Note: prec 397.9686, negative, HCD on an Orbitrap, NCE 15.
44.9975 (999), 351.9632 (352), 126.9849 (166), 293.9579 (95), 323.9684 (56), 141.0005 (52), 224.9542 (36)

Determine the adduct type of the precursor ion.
[M+HCOO]-
Composition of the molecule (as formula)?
C14H12BrNO3S
Write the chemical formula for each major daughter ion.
351.9632 C14H11BrNO3S-; 126.9849 C5H3O2S-; 44.9975 CHO2-
Which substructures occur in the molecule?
ester, amide, benzene ring, thiophene, aryl bromide
Write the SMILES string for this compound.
O=C(COC(=O)c1ccsc1)NCc1ccc(Br)cc1
